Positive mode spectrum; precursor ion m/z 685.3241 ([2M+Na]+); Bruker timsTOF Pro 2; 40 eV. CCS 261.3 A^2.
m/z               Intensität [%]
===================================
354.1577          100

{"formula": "C21H21N3O", "precursor_ion": "C42H42N6NaO2+", "rdbe": "13", "groups": "amide, benzene ring, pyrazole", "smiles": "Cn1cc(C2CC2C(=O)N(Cc2ccccc2)c2ccccc2)cn1"}
